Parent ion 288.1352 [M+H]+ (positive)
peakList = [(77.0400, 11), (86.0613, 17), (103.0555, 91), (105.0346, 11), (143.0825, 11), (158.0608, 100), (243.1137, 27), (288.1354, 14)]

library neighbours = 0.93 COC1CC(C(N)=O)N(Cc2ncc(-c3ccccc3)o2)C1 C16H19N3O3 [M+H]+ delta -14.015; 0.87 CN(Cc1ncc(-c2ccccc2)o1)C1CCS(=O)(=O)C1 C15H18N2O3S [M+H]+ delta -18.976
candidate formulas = C14H22ClNO3 (-3.1 ppm), C15H17N3O3 (+3.2 ppm), C7H22ClN7OS (-5.5 ppm), C15H20ClF2N (+9.4 ppm), C10H15F2N7O (-9.4 ppm); 27 CHNOPSFCl formulas within 10 ppm
formula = C15H17N3O3
smiles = NC(=O)C1CC(O)CN1Cc1ncc(-c2ccccc2)o1
instrument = Bruker timsTOF Pro 2
collision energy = 20/40/60 eV combined
ccs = 169.1
